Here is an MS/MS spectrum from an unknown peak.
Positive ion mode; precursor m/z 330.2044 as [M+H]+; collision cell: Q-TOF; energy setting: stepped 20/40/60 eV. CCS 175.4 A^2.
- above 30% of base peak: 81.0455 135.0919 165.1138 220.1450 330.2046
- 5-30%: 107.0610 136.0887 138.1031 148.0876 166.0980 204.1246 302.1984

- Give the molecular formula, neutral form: C16H23N7O
- Top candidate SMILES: n1(C2CC2)nnnc1CNC1CCOC1c1ccnn1CC1CC1
